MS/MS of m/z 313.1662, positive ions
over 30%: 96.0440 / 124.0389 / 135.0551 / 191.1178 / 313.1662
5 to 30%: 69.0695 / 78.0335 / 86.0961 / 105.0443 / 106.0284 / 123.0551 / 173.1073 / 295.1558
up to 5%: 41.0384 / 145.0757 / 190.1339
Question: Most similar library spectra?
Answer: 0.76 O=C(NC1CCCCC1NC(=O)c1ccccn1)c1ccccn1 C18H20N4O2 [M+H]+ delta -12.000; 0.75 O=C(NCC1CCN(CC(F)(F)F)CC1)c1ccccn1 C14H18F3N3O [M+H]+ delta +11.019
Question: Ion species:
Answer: [M+H]+
Question: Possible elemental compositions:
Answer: C17H20N4O2 (+1.0 ppm), C10H20N10S (-1.2 ppm), C15H25N2O3P (-4.3 ppm); 15 CHNOPSFCl formulas within 5 ppm
Question: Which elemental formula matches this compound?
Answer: C17H20N4O2
Question: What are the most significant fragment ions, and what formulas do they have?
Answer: 191.1178 C11H15N2O+, 135.0551 C7H7N2O+, 123.0551 C6H7N2O+, 96.0440 C5H6NO+, 69.0695 C5H9+
Question: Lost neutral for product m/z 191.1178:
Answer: C6H6N2O
Question: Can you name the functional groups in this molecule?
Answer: amide; pyridine
Question: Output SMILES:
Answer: O=C(NCCCCCNC(=O)c1ccccn1)c1ccccn1
Question: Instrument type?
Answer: Orbitrap ID-X
Question: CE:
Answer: NCE 20/30/60 merged
